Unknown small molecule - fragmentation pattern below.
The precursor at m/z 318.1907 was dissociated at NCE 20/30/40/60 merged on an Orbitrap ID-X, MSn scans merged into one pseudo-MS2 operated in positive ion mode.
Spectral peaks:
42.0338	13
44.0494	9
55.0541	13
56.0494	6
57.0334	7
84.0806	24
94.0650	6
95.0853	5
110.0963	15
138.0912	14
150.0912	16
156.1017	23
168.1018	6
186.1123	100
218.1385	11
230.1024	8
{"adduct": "[M+H]+", "formula": "C15H27NO6", "smiles": "C(OCOC)(C(C)C(=O)O)C1CCCN1C(=O)OC(C)(C)C", "name": "Monomethyl auristatin E intermediate-2"}
